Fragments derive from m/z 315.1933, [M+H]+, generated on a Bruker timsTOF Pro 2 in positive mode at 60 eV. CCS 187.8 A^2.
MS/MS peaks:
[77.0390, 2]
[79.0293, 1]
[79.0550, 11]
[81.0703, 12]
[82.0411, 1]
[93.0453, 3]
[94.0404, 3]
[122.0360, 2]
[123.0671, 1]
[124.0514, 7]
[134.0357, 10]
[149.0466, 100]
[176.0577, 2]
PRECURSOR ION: C16H23N6O+
FRAGMENTS: 134.0357 C6H4N3O+, 124.0514 C5H6N3O+, 93.0453 C5H5N2+, 81.0703 C6H9+, 79.0550 C6H7+
FORMULA: C16H22N6O
GROUPS: amide, pyrazole
NAME: rac-N-[(1R,3S)-3-cyclopropylcyclohexyl]-1-methyl-5-(4H-1,2,4-triazol-4-yl)-1H-pyrazole-4-carboxamide
SMILES: C1CCC(NC(=O)c2cnn(C)c2-n2cnnc2)CC1C1CC1
